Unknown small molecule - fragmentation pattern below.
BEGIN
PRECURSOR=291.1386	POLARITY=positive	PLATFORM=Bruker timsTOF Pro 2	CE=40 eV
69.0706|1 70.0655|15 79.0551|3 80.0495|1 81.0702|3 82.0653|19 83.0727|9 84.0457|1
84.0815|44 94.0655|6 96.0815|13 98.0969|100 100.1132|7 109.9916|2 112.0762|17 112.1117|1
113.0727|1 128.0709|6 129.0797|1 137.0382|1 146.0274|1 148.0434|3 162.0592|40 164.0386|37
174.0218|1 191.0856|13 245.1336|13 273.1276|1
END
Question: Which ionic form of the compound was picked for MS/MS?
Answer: [M+H]+
Question: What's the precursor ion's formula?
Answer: C12H23N2O4S+
Question: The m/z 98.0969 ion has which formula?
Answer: C6H12N+
Question: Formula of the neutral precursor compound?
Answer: C12H22N2O4S
Question: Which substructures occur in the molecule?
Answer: carboxylic acid; sulfonamide; piperidine
Question: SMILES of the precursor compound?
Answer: O=C(O)C1CCN(S(=O)(=O)N2CCCCCC2)CC1
